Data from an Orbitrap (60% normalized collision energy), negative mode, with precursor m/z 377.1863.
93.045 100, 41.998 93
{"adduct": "[M+Cl]-", "candidate_formulas": "C18H26N6O (+0.3 ppm), C14H31FN2O6 (+0.8 ppm), C17H30N2O5 (+4.2 ppm), C15H32F2N2O2S (+4.8 ppm); 13 CHNOPSFCl formulas within 5 ppm", "formula": "C18H26N6O", "fragments": "41.998 CNO-", "smiles": "CCC(CC)C(=O)NCCNc1ccc(Nc2cccc(C)n2)nn1"}
